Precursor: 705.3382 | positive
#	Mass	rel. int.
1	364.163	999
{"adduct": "[2M+Na]+", "formula": "C19H23N3O3", "fragments": "364.163 C19H23N3NaO3+", "instrument": "Bruker timsTOF Pro 2", "collision_energy": "60 eV", "ccs": "258.7"}
